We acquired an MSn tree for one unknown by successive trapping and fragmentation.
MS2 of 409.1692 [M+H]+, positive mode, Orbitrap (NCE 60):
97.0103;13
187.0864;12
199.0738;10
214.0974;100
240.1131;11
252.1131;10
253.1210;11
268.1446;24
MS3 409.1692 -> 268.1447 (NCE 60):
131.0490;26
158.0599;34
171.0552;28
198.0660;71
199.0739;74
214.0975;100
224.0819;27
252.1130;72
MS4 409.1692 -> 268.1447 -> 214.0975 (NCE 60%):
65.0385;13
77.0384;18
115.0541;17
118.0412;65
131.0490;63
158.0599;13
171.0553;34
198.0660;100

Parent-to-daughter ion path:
C22H25N4O2S+ -(C6H7NOS)-> C16H18N3O+ -(C4H6)-> C12H12N3O+
1. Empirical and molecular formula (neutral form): C22H24N4O2S
2. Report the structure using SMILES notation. COc1ccccc1-c1ccc(N2CCC(NC(=O)Cc3ccsc3)CC2)nn1
